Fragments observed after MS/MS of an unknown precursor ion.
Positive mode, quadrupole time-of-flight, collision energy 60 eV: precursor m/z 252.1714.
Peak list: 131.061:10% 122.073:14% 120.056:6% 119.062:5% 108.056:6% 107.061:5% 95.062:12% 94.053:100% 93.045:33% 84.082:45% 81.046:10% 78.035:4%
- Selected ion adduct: [M+H]+
- Theoretical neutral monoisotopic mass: 251.1634
- Assign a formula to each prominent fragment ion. 122.073 C6H8N3+, 95.062 C5H7N2+, 94.053 C5H6N2+, 93.045 C5H5N2+, 84.082 C5H10N+
- What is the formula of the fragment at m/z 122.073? C6H8N3+
- Neutral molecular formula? C13H21N3O2
- Translate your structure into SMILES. COCC1CN(Cc2ncccn2)CC(C)(C)O1
